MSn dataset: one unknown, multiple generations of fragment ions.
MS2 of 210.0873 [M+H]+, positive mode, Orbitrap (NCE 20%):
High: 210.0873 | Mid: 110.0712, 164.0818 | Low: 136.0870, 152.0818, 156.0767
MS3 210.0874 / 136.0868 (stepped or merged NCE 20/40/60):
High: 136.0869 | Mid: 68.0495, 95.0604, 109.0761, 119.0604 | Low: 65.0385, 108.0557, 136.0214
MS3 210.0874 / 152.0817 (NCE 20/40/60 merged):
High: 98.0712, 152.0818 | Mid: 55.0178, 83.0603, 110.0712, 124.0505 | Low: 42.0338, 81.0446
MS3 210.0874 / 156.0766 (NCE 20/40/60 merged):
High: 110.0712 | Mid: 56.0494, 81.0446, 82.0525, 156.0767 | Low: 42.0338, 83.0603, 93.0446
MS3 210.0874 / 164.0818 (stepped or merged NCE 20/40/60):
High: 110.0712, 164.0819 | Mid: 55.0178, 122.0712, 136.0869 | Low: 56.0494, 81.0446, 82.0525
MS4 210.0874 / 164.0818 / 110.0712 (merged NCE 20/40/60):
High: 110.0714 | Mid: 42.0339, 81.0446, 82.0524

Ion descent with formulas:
C9H12N3O3+, minus C2H2O3 gives C7H10N3+
C9H12N3O3+, minus C2H2O2 gives C7H10N3O+
C9H12N3O3+, minus C3H2O gives C6H10N3O2+
C9H12N3O3+, minus CH2O2 gives C8H10N3O+, minus C3H2O gives C5H8N3+
What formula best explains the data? C9H11N3O3. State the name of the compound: 2-{2-methyl-5-oxo-4H,5H,6H,7H-pyrazolo[1,5-a]pyrimidin-4-yl}acetic acid. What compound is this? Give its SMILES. Cc1cc2n(n1)CCC(=O)N2CC(=O)O.
